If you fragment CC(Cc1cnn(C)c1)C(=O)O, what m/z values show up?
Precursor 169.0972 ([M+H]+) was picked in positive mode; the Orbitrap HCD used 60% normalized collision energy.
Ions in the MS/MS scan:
42.0339 15
54.0339 18
55.0418 6
68.0496 12
95.0606 100 C5H7N2+
